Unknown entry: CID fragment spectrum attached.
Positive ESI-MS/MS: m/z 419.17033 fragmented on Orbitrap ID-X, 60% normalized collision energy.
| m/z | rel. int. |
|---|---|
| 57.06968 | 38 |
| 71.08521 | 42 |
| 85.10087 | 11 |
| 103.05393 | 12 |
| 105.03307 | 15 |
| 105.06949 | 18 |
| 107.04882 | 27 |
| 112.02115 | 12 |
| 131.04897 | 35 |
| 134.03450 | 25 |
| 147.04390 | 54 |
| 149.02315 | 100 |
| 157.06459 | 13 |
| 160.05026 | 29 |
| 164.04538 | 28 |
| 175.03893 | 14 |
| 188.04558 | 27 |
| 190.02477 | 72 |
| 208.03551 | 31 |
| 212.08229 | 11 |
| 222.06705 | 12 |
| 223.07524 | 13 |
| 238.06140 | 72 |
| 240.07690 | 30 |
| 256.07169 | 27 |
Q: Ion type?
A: [M+H]+
Q: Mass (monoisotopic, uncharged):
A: 418.1641
Q: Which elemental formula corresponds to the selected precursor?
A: C23H23N4O4+
Q: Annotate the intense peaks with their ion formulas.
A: 256.07169 C13H10N3O3+, 240.07690 C13H10N3O2+, 238.06140 C13H8N3O2+, 190.02477 C8H4N3O3+, 164.04538 C7H6N3O2+, 147.04390 C9H7O2+, 131.04897 C9H7O+, 107.04882 C7H7O+
Q: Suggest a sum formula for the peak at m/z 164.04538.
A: C7H6N3O2+
Q: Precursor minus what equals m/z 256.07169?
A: C10H13NO
Q: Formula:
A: C23H22N4O4
Q: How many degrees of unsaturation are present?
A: 15
Q: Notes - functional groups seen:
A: carboxylic acid; amide; aniline nitrogen; benzene ring; pyrazole
Q: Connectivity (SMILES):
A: CCOc1ccccc1C1C=C(C(=O)O)Nc2c(C(=O)Nc3cccc(C)c3)cnn21
